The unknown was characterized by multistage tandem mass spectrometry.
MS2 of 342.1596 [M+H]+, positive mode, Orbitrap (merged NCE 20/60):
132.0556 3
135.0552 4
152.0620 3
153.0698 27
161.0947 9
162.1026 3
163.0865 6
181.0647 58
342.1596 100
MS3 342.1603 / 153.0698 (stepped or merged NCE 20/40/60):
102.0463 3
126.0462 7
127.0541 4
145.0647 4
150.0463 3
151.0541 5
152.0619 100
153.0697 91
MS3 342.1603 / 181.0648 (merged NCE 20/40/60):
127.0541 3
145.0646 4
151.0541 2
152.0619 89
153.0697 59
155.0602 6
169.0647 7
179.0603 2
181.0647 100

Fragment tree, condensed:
C22H20N3O+, minus C10H11N3O gives C12H9+
C22H20N3O+, minus C9H11N3 gives C13H9O+
- Formula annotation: C22H19N3O
- Identify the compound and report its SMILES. CCn1cnc2cc(NC(=O)c3ccccc3-c3ccccc3)ccc21
